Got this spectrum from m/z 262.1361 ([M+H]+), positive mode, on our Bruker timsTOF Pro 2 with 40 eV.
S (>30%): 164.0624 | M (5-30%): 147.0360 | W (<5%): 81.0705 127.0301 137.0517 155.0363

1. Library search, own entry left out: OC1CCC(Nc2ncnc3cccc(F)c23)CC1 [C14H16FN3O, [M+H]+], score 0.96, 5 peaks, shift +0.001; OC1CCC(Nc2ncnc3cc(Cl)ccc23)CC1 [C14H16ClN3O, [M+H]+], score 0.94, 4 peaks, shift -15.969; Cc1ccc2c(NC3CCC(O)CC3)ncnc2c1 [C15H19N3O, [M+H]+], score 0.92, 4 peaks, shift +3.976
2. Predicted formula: C14H16FN3O
3. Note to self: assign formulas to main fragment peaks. 164.0624 C8H7FN3+, 147.0360 C8H4FN2+
4. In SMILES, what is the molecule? OCC1(Nc2ncnc3cccc(F)c23)CCCC1
